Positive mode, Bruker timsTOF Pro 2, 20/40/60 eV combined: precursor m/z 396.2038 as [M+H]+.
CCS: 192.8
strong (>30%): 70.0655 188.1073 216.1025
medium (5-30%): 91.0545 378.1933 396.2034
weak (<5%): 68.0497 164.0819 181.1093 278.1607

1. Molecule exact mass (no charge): 395.1957
2. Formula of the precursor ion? C21H26N5O3+
3. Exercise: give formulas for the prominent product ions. 378.1933 C21H24N5O2+, 216.1025 C13H14NO2+, 188.1073 C12H14NO+, 91.0545 C7H7+, 70.0655 C4H8N+
4. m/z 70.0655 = C4H8N+
5. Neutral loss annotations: H2O (water) to 378.1933
6. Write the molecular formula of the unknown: C21H25N5O3
7. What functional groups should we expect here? amide; lactam; benzene ring; pyrrolidine; pyrazole
8. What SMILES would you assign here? Cn1cc(N2CCC(NC(=O)C3CCCN3C(=O)Cc3ccccc3)C2=O)cn1
